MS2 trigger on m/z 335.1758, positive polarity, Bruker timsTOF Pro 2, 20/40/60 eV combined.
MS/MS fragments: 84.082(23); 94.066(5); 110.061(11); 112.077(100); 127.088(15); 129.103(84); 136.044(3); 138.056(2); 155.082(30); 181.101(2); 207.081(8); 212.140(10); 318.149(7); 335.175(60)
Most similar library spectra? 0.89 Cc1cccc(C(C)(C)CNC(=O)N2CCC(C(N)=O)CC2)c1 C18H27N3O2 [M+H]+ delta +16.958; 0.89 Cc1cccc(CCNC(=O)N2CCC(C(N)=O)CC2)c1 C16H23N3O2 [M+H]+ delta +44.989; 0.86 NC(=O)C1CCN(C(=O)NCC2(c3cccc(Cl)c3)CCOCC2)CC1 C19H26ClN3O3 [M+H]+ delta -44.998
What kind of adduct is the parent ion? [M+H]+
Calc. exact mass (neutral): 334.1675
Chemical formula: C13H26N4O4S
Which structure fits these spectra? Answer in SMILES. N1(C(=O)NCCCN(CC)S(C)(=O)=O)CCC(C(N)=O)CC1
